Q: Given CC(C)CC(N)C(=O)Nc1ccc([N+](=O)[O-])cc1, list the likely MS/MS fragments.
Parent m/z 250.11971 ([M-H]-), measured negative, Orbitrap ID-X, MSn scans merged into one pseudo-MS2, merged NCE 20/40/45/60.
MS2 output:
      M/Z      Int.
-------------------
137.03551       100
 45.99328        41
250.11952        28
107.03768        13
178.00634         6
